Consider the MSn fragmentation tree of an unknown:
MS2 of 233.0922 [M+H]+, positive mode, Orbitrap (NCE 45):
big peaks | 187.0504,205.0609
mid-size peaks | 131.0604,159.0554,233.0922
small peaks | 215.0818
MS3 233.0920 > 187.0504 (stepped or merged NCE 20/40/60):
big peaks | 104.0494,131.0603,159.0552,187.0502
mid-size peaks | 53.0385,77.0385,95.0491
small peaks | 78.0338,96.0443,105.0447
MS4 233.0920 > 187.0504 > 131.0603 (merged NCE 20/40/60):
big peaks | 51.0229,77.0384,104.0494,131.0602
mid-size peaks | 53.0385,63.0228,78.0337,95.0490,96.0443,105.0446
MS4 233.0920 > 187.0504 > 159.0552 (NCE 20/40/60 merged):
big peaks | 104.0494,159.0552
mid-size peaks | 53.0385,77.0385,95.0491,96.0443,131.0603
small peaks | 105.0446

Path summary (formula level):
C12H13N2O3+ -(C2H6O)-> C10H7N2O2+ -(C2O2)-> C8H7N2+
C12H13N2O3+ -(C2H6O)-> C10H7N2O2+ -(CO)-> C9H7N2O+
{"formula": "C12H12N2O3", "name": "nalidixic acid", "smiles": "CCn1cc(C(=O)O)c(=O)c2ccc(C)nc21"}
